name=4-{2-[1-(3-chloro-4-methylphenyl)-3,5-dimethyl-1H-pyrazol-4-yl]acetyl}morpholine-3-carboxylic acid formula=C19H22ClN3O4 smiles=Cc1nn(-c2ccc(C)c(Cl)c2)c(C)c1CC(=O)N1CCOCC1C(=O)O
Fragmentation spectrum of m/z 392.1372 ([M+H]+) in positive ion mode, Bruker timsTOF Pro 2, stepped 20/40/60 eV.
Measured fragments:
strong (>30%): 392.1376 [C19H23ClN3O4+] 279.0898 233.0843 [C13H14ClN2+]
medium (5-30%): 261.0788 [C14H14ClN2O+] 197.1073 [C13H13N2+] 192.0576 157.0888
Ion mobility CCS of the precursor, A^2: 198.2
